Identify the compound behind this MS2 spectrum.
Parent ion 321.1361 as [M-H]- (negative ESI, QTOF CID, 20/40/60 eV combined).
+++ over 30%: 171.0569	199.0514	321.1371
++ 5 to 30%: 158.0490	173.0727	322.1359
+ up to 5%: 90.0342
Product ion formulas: 199.0514 C11H7N2O2-; 173.0727 C10H9N2O-; 171.0569 C10H7N2O-; 158.0490 C9H6N2O-
Fragment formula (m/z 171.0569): C10H7N2O-
Anyone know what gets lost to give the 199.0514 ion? C7H10N2
Proposed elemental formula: C18H18N4O2
Substructures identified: amide; benzene ring; pyridine; pyrimidine
What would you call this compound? N-[(3-methylpyridin-2-yl)methyl]-3-(4-oxo-3,4-dihydroquinazolin-2-yl)propanamide
What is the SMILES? n1cccc(C)c1CNC(=O)CCc1nc2ccccc2c(=O)[nH]1
